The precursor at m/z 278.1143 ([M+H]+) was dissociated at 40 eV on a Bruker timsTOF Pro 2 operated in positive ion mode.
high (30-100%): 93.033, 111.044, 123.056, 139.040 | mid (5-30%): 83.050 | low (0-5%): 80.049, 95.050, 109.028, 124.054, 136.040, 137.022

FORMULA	C13H15N3O4
SMILES	CCc1cc(C(=O)NCc2cc(C)c(C(=O)O)o2)n[nH]1
